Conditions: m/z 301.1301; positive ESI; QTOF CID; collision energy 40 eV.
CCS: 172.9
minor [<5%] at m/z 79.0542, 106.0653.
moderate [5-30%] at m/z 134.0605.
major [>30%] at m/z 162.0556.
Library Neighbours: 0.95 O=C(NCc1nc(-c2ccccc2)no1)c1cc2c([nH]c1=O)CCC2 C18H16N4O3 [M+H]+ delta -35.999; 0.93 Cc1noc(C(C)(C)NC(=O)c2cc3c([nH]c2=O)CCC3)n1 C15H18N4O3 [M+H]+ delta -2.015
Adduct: [M+H]+
Candidate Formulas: C15H16N4O3 (+1.9 ppm), C15H19ClF2N2 (+7.8 ppm), C10H22F2N4S2 (-8.6 ppm), C9H21ClN4O5 (+9.2 ppm); 36 CHNOPSFCl formulas within 10 ppm
Formula: C15H16N4O3
Precursor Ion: C15H17N4O3+
Fragments: 162.0556 C9H8NO2+; 134.0605 C8H8NO+
Smiles: O=C(NCc1nc(C2CC2)no1)c1cc2c([nH]c1=O)CCC2
